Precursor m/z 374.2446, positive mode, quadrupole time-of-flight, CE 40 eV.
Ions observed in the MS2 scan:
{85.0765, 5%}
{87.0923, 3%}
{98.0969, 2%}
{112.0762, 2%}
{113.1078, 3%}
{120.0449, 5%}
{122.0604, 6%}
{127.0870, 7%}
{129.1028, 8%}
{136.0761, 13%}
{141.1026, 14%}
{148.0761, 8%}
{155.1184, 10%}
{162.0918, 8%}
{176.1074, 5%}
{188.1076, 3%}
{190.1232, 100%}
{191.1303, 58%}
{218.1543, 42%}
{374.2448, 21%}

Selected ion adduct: [M+H]+
Neutral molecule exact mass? 373.2365
Which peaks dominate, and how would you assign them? 218.1543 C14H20NO+; 191.1303 C12H17NO+; 190.1232 C12H16NO+; 162.0918 C10H12NO+; 155.1184 C8H15N2O+; 141.1026 C7H13N2O+; 136.0761 C8H10NO+; 129.1028 C6H13N2O+
Elemental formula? C21H31N3O3
Rings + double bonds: 8
Substructure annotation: amide; aniline nitrogen; benzene ring; piperidine; piperazine
So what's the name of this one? 1-(4-acetylpiperazin-1-yl)-2-[2-(3-methylpiperidin-1-yl)phenoxy]propan-1-one
Annotated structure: CC(=O)N1CCN(C(=O)C(C)Oc2ccccc2N2CCCC(C)C2)CC1
